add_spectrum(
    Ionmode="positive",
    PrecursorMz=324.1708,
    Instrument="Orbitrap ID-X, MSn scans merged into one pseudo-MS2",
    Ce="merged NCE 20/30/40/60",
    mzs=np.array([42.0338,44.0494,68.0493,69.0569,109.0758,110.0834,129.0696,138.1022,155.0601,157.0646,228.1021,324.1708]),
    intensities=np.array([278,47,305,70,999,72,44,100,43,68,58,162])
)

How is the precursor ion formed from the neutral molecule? [M+H]+
Based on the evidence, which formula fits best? C19H21N3O2
What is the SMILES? c1ccc2cc(OCC(=O)N(C)Cc3cn(C)nc3C)ccc2c1
